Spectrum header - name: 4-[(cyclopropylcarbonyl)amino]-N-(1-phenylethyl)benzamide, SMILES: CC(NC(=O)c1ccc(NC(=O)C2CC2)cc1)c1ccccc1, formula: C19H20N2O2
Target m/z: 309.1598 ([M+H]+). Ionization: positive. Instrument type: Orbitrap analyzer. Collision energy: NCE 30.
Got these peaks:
94.065=2.0
105.070=100.0
120.045=8.7
162.091=15.9
163.050=3.1
188.071=15.1
205.097=93.6
291.124=3.3
